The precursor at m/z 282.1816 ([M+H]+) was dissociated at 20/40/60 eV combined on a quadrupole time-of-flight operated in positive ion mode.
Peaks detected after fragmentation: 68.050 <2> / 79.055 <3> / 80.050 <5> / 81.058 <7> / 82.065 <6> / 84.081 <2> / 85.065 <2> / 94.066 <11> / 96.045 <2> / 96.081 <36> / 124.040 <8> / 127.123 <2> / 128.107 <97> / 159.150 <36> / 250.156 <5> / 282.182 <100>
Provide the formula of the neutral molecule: C14H23N3O3. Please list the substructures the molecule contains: amide, methoxy, tertiary amine, pyrrolidine. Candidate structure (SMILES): C1C(OC)CN(C)C1CN(C)C(=O)Cc1cc(C)on1.
